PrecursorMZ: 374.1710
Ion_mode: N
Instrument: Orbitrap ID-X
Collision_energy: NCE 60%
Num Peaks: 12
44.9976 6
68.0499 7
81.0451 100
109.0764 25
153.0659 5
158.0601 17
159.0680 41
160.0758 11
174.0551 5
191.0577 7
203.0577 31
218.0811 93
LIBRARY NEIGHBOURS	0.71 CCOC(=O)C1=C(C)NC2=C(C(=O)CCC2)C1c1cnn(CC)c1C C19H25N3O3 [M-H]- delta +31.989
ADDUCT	[M+HCOO]-
FORMULA	C18H23N3O3
FRAGMENTS	218.0811 C12H12NO3-; 159.0680 C10H9NO-; 81.0451 C4H5N2-
NAME	methyl 4-(1-ethyl-3-methyl-1H-pyrazol-4-yl)-2-methyl-5-oxo-1,4,5,6,7,8-hexahydro-3-quinolinecarboxylate
SMILES	CCn1cc(C2C(C(=O)OC)=C(C)NC3=C2C(=O)CCC3)c(C)n1
